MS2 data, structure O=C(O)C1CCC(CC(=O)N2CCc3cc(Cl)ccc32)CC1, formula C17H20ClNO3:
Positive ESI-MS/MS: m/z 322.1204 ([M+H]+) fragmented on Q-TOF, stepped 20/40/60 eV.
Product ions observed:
mz_array: [81.0707, 117.0578, 152.0267, 162.0110, 180.0217, 276.1157, 304.1106]
intensity_array: [16, 19, 24, 28, 31, 100, 26]
CCS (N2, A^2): 175.9
